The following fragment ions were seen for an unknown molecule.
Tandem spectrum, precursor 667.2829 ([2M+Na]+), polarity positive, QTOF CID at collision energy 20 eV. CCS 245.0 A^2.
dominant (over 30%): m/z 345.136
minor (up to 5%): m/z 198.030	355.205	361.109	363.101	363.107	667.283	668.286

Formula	C15H22N4O2S
Groups	aniline nitrogen; sulfonamide; benzene ring; imidazole
Smiles	Cc1nc(S(=O)(=O)NC(C)c2ccccc2N(C)C)cn1C
Name	N-{1-[2-(dimethylamino)phenyl]ethyl}-1,2-dimethyl-1H-imidazole-4-sulfonamide
